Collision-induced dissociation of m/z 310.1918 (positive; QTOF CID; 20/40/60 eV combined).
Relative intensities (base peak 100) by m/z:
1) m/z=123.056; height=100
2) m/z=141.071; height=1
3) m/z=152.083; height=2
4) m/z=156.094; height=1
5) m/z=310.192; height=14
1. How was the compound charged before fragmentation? [M+H]+
2. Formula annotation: C19H23N3O
3. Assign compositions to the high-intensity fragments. 123.056 C6H7N2O+
4. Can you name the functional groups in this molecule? amide; benzene ring; pyrazole
5. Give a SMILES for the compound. Cc1cccc(C2=CCN(C(=O)c3cnn(C)c3C)CC2)c1C
